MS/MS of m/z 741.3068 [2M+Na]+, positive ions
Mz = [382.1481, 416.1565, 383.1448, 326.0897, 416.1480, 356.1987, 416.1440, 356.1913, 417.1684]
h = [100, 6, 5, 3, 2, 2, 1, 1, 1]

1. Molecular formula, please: C17H21N5O4
2. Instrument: Bruker timsTOF Pro 2
3. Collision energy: 20 eV
4. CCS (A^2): 269.8
